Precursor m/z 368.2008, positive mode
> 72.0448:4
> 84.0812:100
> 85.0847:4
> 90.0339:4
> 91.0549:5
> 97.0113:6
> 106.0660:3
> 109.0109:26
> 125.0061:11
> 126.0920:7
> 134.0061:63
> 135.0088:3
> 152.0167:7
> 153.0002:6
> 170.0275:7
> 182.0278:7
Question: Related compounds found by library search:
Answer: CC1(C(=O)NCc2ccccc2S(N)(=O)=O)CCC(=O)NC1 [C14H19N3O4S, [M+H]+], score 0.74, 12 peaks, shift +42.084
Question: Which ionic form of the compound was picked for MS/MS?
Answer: [M+H]+
Question: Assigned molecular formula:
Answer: C18H29N3O3S
Question: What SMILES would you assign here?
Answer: CC(=O)N1CCC(NCc2ccccc2S(=O)(=O)NC(C)(C)C)CC1
Question: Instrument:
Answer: Bruker timsTOF Pro 2
Question: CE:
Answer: 60 eV
Question: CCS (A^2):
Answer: 189.4
